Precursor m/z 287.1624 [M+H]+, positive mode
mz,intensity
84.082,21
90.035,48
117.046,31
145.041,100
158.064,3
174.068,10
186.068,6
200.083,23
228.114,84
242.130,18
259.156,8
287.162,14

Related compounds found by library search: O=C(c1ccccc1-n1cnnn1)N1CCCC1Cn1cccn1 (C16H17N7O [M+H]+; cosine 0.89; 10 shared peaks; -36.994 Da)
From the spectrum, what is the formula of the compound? C14H18N6O
Count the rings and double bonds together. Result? 9
Best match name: N-methyl-1-[2-(1H-1,2,3,4-tetrazol-1-yl)benzoyl]piperidin-3-amine
Structure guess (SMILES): CNC1CCCN(C(=O)c2ccccc2-n2cnnn2)C1
Instrument: Bruker timsTOF Pro 2
CE: stepped 20/40/60 eV
Collision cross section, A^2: 160.9
